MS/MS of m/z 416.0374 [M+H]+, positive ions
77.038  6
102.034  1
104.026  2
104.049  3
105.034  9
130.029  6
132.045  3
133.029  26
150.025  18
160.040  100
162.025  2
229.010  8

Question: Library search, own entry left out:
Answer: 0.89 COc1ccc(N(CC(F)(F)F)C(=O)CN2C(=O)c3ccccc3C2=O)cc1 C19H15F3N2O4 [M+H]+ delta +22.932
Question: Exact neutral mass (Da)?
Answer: 415.0297
Question: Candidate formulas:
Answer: C18H13N3O5S2 (+1.1 ppm), C11H14Cl2F2N7O2P (+2.3 ppm), C17H9F4NO7 (-3.4 ppm), C12H15FNO12P (-3.5 ppm); 255 CHNOPSFCl formulas within 10 ppm
Question: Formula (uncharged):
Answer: C18H13N3O5S2
Question: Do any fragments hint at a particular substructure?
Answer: 105.034 = benzoyl, 77.038 = phenyl
Question: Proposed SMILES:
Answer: CS(=O)(=O)c1ccc2nc(NC(=O)CN3C(=O)c4ccccc4C3=O)sc2c1
Question: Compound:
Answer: 2-(1,3-dioxo-2,3-dihydro-1H-isoindol-2-yl)-N-(6-methanesulfonyl-1,3-benzothiazol-2-yl)acetamide
Question: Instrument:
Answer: Bruker timsTOF Pro 2
Question: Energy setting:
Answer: 60 eV
Question: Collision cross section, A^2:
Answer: 200.8
